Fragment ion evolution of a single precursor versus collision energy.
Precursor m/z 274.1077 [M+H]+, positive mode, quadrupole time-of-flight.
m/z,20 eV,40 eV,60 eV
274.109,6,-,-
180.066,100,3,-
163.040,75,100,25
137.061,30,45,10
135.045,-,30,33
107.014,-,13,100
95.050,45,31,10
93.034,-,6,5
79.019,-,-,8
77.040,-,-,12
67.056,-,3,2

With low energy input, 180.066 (C9H10NO3+) is the prominent product ion; with high energy input, 107.014 (C6H3O2+) is.
From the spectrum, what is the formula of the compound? C15H15NO4
Give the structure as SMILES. O=C(NCCc1ccco1)c1ccc2c(c1)OCCO2
